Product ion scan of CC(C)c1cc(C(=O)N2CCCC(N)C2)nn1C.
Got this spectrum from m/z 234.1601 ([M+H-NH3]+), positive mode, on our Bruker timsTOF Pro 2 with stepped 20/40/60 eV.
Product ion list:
107.061=7(C6H7N2+) 108.070=8(C6H8N2+) 136.063=20(C7H8N2O+) 151.087=100(C8H11N2O+) 234.162=21(C13H20N3O+)
